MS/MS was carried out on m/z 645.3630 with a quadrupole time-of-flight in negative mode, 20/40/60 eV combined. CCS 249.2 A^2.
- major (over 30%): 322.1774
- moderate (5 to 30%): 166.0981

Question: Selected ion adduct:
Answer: [2M-H]-
Question: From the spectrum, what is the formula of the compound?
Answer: C16H25N3O4
Question: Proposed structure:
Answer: C1CC(C(CNC(=O)c2cnn(C(C)(C)C)c2)C(=O)O)CCO1
